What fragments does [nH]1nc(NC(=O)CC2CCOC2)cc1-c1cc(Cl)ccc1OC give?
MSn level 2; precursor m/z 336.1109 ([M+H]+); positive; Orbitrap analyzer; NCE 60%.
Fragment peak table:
n;m/z;Relative intensity;label
1;67.0540;7;C5H7+
2;69.0333;52;C4H5O+
3;73.0394;4;
4;146.0599;3;
5;164.0262;4;
6;167.0133;9;
7;180.0211;4;
8;182.0368;2;
9;209.0353;100;C12H5N2O2+
10;224.0588;33;C10H11ClN3O+
11;235.0147;4;
